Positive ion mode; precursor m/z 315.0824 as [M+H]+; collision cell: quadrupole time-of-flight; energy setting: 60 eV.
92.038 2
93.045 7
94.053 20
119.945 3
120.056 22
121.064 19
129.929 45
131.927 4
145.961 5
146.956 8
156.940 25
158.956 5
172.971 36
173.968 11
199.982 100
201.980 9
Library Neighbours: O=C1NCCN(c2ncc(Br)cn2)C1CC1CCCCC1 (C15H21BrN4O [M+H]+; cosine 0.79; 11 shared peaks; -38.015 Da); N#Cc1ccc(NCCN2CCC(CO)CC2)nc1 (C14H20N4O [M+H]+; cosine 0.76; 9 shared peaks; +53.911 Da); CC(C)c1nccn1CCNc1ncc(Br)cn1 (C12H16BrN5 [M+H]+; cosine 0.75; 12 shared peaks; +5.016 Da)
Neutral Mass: 314.0742
Formula: C12H19BrN4O
Precursor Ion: C12H20BrN4O+
Fragments: 199.982 C6H7BrN3+, 173.968 C4H5BrN3+, 158.956 C4H4BrN2+, 156.940 C4H2BrN2+, 120.056 C6H6N3+, 93.045 C5H5N2+
Smiles: COCCN(CCNc1ncncc1Br)C1CC1
